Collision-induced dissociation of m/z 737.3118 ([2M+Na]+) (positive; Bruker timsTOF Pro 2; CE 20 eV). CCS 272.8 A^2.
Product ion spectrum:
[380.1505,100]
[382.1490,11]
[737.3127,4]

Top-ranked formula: C17H27NO5S. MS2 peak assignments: 380.1505 C17H27NNaO5S+.
